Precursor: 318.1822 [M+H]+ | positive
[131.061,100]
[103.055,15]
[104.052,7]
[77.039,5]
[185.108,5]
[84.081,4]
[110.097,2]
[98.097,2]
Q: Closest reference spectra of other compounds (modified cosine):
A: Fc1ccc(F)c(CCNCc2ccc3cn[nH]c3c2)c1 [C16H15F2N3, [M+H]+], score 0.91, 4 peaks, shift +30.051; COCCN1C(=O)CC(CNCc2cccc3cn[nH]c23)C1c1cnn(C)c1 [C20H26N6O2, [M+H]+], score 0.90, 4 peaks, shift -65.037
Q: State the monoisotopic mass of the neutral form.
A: 317.1739
Q: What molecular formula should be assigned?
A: C17H23N3O3
Q: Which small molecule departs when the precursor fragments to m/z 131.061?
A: C9H17NO3
Q: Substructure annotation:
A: amide; methoxy; benzene ring; morpholine; pyrazole
Q: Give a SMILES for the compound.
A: COCC1CN(C(=O)Cn2ncc3ccccc32)CC(C)(C)O1
Q: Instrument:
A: Bruker timsTOF Pro 2
Q: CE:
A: 40 eV
Q: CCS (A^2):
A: 178.3
